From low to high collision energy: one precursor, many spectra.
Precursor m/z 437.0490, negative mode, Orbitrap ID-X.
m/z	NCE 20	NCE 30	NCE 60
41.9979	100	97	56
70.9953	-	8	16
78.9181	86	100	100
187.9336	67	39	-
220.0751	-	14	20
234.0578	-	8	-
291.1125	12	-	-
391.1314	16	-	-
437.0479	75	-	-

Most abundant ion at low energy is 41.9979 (CNO-); at high energy it is 78.9181 (Br-).
{"adduct": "[M-H]-", "fragments": "291.1125 C18H15N2O2-, 187.9336 C5H3BrNO2-, 78.9181 Br-, 41.9979 CNO-", "formula": "C22H19BrN2O3", "smiles": "COc1ccc(C(CNC(=O)c2ccc(Br)o2)c2c[nH]c3ccccc23)cc1"}
